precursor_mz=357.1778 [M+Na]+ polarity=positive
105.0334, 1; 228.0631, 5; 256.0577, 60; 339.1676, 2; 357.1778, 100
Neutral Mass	334.1893
Formula	C18H26N2O4
Precursor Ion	C18H26N2NaO4+
Smiles	CCCN(CCC)C(=O)C(CCC(=O)O)NC(=O)c1ccccc1
Name	proglumide
Instrument	Orbitrap ID-X, MSn scans merged into one pseudo-MS2
Collision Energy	stepped or merged NCE 20/30/40/60
